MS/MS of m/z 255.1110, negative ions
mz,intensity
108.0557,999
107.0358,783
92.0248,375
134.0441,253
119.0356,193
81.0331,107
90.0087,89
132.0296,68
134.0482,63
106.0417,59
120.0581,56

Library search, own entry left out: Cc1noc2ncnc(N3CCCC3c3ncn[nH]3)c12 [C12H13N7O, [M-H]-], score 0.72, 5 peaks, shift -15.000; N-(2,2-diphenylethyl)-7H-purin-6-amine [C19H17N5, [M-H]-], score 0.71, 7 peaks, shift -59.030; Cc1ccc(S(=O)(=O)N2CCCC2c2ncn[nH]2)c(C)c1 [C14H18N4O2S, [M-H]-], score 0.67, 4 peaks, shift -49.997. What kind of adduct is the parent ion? [M-H]-. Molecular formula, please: C11H12N8. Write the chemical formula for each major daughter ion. 134.0482 C5H4N5-; 132.0296 C5H2N5-; 119.0356 C5H3N4-; 108.0557 C5H6N3-; 107.0358 C4H3N4-; 92.0248 C4H2N3-; 90.0087 C4N3-; 81.0331 C3H3N3-. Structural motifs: pyrrolidine, pyrazole, pyrimidine. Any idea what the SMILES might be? c1n[nH]c(C2CCCN2c2ncnc3[nH]ncc23)n1. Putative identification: 5-[(2S)-1-{1H-pyrazolo[3,4-d]pyrimidin-4-yl}pyrrolidin-2-yl]-1H-1,2,4-triazole. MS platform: Bruker timsTOF Pro 2. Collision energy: 60 eV. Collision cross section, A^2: 173.3.
